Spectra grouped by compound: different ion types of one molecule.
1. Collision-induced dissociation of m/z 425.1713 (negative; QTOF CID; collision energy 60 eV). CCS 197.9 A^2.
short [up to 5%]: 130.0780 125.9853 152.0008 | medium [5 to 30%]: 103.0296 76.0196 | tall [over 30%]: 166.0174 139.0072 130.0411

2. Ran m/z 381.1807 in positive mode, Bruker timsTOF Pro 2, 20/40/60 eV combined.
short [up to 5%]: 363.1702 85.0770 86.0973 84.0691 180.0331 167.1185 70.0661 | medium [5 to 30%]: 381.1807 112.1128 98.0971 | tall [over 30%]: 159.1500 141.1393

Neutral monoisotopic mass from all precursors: 380.1731 from 425.1713 as [M+HCOO]-, 380.1734 from 381.1807 as [M+H]+.
Q: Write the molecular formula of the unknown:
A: C17H25ClN6O2
Q: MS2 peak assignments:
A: from the [M+H]+ precursor, 363.1702 C17H24ClN6O+, 159.1500 C8H19N2O+, 141.1393 C8H17N2+, 112.1128 C7H14N+, 98.0971 C6H12N+
Q: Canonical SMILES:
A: CC(C)(O)CN1CCN(C(=O)NCCc2cnc3c(Cl)cnn3c2)CC1
